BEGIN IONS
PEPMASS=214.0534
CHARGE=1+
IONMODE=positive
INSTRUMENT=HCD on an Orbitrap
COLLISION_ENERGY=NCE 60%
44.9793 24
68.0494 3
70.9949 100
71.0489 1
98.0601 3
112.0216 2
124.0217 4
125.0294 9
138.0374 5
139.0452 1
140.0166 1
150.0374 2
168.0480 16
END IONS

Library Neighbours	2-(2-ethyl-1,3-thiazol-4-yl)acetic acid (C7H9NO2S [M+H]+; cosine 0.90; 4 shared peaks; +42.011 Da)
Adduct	[M+H]+
Formula	C9H11NO3S
Smiles	O=C(O)Cc1csc(C2CCOC2)n1
